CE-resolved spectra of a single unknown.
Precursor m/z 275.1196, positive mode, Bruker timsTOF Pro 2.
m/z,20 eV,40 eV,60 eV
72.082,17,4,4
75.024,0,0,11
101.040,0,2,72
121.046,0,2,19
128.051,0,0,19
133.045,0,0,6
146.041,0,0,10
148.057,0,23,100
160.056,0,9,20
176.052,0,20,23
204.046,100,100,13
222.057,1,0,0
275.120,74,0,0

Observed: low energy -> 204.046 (C11H7FNO2+) base peak; high energy -> 148.057 (C9H7FN+) base peak.
Adduct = [M+H]+
Formula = C15H15FN2O2
Smiles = Cc1cc(F)cc2c(=O)c(C(=O)N3CCCC3)c[nH]c12
Name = 6-fluoro-8-methyl-3-(pyrrolidine-1-carbonyl)-1,4-dihydroquinolin-4-one
